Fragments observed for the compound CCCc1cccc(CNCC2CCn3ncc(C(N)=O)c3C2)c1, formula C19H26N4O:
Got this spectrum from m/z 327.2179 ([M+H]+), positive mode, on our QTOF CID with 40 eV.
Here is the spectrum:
# peak_mz	Int.	Annotation
91.0547	98	C7H7+
105.0704	236	C8H9+
133.1016	999	C10H13+
135.0919	37	C8H11N2+
148.1132	23	C10H14N+
161.0716	161	C9H9N2O+
163.0869	58	C9H11N2O+
178.0975	39	C9H12N3O+
253.1716	35	C17H21N2+
281.1651	41	C18H21N2O+
310.1922	58	C19H24N3O+
